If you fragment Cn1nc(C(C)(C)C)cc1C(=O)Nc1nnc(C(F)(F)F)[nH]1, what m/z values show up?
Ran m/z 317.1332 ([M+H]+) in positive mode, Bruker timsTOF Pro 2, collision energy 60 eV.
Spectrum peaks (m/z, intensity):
ProductMz    height       assignment
--------------------------------------
83.0605      38           C4H7N2+
91.0105      20
109.0400     19           C5H5N2O+
109.0760     17
123.0921     28           C7H11N2+
159.0121     100          C4HF2N4O+
165.1026     16           C9H13N2O+
179.0183     23           C4H2F3N4O+
CCS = 174.9
